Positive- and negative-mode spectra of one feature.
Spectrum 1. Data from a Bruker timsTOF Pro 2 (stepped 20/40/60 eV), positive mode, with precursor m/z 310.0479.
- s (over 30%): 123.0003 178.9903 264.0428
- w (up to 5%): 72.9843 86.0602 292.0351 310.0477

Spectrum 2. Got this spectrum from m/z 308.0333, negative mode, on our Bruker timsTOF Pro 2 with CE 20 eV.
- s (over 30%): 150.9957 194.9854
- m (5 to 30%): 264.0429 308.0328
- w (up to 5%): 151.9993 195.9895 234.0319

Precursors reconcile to 309.0406 from 310.0479 as [M+H]+; 309.0406 from 308.0333 as [M-H]-.
Which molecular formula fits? C14H12ClNO5. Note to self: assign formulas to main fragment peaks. from the [M+H]+ precursor, 264.0428 C13H11ClNO3+, 178.9903 C9H4ClO2+, 123.0003 C7H4Cl+, 86.0602 C4H8NO+. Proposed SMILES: C(=O)(c1cc2cc(Cl)ccc2o1)N1CCOCC1C(=O)O.
